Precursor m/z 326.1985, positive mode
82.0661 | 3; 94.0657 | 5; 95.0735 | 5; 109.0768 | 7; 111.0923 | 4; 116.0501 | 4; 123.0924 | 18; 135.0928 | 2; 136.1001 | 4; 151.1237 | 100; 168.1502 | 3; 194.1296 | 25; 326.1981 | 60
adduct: [M+H]+
formula: C18H23N5O
smiles: C(=O)(NCc1cccc(C#N)c1)NC(C)Cc1c(C)nn(C)c1C
instrument: Bruker timsTOF Pro 2
collision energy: stepped 20/40/60 eV
ccs: 170.8
